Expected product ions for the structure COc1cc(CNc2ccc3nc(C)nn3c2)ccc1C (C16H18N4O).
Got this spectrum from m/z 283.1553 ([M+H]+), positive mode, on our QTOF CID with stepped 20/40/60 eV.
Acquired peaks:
mz                 relative abundance annotation
========================================================
80.038             13
121.064            15                 C8H9O+
135.079            7                  C9H11O+
148.075            58                 C9H10NO+
267.125            6                  C15H15N4O+
268.132            4                  C15H16N4O+
283.157            100                C16H19N4O+
